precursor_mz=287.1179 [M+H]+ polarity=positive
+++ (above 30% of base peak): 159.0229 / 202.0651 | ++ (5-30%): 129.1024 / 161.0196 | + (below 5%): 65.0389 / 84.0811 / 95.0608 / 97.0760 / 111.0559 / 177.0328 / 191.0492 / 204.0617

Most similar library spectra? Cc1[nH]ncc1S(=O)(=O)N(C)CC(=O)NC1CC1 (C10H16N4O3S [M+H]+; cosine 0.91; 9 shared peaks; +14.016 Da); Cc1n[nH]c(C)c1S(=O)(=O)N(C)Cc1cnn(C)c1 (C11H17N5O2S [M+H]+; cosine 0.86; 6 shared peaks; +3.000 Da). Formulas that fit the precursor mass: C11H16ClFN6 (-1.0 ppm), C11H18N4O3S (+2.3 ppm), C9H23N2O4PS (-3.5 ppm), C17H19O2P (-5.7 ppm); 32 CHNOPSFCl formulas within 10 ppm. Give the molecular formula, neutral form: C11H18N4O3S. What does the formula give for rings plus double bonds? 5. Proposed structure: C(=O)(CN(C)S(=O)(=O)c1c(C)n[nH]c1C)NC1CC1. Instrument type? Bruker timsTOF Pro 2. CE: 20/40/60 eV combined. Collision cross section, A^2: 163.3.
